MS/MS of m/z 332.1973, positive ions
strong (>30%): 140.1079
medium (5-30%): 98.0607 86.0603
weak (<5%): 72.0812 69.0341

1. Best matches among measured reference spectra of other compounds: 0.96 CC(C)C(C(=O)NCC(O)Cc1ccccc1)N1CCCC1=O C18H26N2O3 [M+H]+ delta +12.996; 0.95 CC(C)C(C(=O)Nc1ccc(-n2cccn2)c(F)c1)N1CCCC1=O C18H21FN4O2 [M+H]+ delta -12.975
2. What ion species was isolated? [M+H]+
3. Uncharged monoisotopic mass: 331.1896
4. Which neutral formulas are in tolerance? C18H25N3O3 (+1.3 ppm), C12H27F2N3O5 (-5.6 ppm), C11H22FN9O2 (+6.0 ppm), C18H28ClF2N (+6.6 ppm); 24 CHNOPSFCl formulas within 10 ppm
5. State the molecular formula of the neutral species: C18H25N3O3
6. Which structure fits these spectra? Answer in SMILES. CC(C)C(C(=O)N(C)Cc1ccc(C(N)=O)cc1)N1CCCC1=O
7. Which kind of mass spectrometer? Bruker timsTOF Pro 2
8. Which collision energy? 40 eV
9. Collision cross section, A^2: 173.8
